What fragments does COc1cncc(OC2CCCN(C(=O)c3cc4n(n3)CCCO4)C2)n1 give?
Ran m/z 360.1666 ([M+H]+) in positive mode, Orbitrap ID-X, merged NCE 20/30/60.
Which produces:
- strong [> 30 %]: 151.0503 [C7H7N2O2+], 169.0609, 234.1237 [C12H16N3O2+]
- medium [5–30 %]: 180.0767 [C8H10N3O2+], 205.1197, 360.1681 [C17H22N5O4+]
